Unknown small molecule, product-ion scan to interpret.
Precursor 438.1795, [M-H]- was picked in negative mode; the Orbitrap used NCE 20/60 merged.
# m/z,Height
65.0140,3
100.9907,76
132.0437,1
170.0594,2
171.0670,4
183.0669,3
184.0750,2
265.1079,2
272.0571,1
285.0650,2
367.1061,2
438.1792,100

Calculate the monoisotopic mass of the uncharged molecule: 439.1887. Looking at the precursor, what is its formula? C22H25ClN7O-. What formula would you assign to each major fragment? 171.0670 C9H7N4-, 100.9907 C3H2ClN2-. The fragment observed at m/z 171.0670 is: C9H7N4-. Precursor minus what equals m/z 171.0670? C13H18ClN3O. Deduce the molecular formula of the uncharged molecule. C22H26ClN7O. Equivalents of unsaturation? 13. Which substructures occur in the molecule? amide, aniline nitrogen, pyridine, piperidine, pyrrolidine, imidazole, pyrazole. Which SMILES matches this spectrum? n1c(N2CCCC(C(=O)N3CCCC3)C2)ccc2[nH]c(C3(n4cc(Cl)cn4)CC3)nc12.
